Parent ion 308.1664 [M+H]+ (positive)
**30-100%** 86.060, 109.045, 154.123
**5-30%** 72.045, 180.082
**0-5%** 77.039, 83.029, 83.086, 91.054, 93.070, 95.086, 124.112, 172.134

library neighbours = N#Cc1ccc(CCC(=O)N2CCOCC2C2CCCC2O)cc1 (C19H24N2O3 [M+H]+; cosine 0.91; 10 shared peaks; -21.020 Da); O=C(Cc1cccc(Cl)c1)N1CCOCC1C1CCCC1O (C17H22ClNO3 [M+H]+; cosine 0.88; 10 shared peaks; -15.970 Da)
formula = C17H22FNO3
smiles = O=C(Cc1ccc(F)cc1)N1CCOCC1C1CCCC1O
instrument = Bruker timsTOF Pro 2
collision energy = 40 eV
ccs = 169.4
